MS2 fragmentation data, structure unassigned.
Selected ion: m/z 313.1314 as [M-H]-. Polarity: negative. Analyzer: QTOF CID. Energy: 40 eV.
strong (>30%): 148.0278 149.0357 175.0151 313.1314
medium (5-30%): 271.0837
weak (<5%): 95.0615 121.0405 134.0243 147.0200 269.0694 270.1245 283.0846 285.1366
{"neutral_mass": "314.1379", "precursor_ion": "C16H17N4O3-", "fragments": "175.0151 C8H3N2O3-, 149.0357 C7H5N2O2-, 148.0278 C7H4N2O2-", "formula": "C16H18N4O3", "rdbe": "10", "smiles": "N(C(=O)c1c(C)nn(CCC)c1C)c1ccc2oc(=O)[nH]c2c1"}
